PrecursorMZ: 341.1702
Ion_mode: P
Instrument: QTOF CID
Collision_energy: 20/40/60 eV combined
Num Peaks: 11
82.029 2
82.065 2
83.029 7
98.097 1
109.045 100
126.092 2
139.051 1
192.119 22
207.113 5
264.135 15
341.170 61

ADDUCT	[M+H]+
FORMULA	C17H25FN2O2S
FRAGMENTS	192.119 C12H15FN+; 109.045 C7H6F+
DIAGNOSTIC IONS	109.045 = fluorobenzyl
RDBE	6
SMILES	O=S(=O)(CC1CCC1)NC1CCN(Cc2ccccc2F)CC1
